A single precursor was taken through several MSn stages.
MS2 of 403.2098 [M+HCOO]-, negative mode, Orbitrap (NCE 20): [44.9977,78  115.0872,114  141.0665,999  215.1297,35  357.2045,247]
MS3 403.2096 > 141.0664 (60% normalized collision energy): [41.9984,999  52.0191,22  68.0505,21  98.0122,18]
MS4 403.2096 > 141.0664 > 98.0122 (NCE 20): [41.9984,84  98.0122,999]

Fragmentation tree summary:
C19H27N6O4- -(C13H18N4O2)-> C6H9N2O2- -(C3H7)-> C3H2N2O2-
Which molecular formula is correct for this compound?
C18H26N6O2
Which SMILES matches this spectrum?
CCCc1c(NC(=O)NC(CCC)C(N)=O)cnn1-c1cc(C)ccn1
